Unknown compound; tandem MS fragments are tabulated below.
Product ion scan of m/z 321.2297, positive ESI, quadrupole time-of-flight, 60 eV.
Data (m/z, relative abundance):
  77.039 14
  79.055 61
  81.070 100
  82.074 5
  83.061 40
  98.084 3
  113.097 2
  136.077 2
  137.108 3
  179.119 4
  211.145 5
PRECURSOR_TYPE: [M+H]+. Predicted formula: C17H28N4O2. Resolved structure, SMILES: COCCC1(C(=O)N2CCN(C)C(c3nccn3C)C2)CCC1. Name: 4-[1-(2-methoxyethyl)cyclobutanecarbonyl]-1-methyl-2-(1-methyl-1H-imidazol-2-yl)piperazine.
